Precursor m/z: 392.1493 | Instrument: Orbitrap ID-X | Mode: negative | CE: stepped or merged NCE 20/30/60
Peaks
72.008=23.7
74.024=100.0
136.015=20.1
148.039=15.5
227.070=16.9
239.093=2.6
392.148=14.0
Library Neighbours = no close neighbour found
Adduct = [M-H]-
Neutral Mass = 393.1576
Formula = C23H23NO5
Class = Amino acids, peptides, and analogues
Smiles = NC(C(=O)O)C(O)c1ccc(OCc2ccccc2)c(OCc2ccccc2)c1
